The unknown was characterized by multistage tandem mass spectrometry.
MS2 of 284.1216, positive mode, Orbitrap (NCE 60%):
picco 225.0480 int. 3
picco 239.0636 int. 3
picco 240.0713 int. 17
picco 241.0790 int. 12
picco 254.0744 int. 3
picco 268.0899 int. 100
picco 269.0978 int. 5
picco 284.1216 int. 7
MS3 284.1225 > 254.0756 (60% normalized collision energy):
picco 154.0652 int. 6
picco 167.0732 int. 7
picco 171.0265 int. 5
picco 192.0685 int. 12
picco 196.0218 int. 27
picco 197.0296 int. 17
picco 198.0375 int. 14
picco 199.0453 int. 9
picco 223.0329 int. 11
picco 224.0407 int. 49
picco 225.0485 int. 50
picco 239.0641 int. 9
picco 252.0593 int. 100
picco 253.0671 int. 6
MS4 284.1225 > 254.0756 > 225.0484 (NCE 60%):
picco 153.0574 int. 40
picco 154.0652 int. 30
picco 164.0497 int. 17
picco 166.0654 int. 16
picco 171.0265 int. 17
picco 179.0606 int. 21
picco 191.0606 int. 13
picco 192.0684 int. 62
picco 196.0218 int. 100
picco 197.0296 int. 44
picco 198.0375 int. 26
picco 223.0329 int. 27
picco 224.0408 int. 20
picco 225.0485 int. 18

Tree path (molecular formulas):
C16H18N3S+ -(C2H6)-> C14H12N3S+ -(CH3N)-> C13H9N2S+
State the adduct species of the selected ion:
[M]+
So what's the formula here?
C16H18N3S+
Assigned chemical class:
Organoheterocyclic compounds > Benzothiazines
Propose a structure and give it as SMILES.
s1c2cc(=[N+](C)C)ccc-2nc2ccc(N(C)C)cc12
